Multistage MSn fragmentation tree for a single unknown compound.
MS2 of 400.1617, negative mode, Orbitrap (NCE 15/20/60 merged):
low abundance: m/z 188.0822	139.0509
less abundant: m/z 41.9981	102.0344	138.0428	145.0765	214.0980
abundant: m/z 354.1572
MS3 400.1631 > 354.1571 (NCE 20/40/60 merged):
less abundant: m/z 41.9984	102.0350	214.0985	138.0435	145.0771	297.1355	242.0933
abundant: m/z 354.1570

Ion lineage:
C19H22N5O5- -(CH2O2)-> C18H20N5O3-
{"adduct": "[M+HCOO]-", "formula": "C18H21N5O3", "smiles": "CN1C(=O)NC2(CCN(C(=O)c3cc(C#N)cc(N(C)C)c3)CC2)C1=O"}
